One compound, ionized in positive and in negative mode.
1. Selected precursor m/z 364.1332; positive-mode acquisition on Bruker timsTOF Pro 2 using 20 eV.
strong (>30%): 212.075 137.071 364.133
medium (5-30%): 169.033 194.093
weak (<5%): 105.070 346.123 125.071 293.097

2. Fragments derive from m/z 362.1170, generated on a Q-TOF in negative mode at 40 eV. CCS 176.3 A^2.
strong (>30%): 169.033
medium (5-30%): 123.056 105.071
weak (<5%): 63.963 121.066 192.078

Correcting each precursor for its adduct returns 363.1259 from 364.1332 as [M+H]+, 363.1243 from 362.1170 as [M-H]-.
Formula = C17H21N3O4S
Fragments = from the [M+H]+ precursor, 212.075 C10H14NO2S+, 194.093 C9H12N3O2+, 169.033 C8H9O2S+, 137.071 C7H9N2O+
Smiles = Cc1ccc(NC(=O)CN(C)S(=O)(=O)c2ccc(C)c(C)c2)c(O)n1
